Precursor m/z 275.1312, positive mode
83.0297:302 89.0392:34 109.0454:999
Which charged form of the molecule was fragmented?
[M+H]+
Suggest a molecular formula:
C14H15FN4O
Major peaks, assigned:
109.0454 C7H6F+
Putative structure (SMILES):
C1(N(Cc2ccc(F)cc2)C(=O)c2n[nH]nc2C)CC1
Instrument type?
Bruker timsTOF Pro 2
Which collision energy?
60 eV
Collision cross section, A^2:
162.7
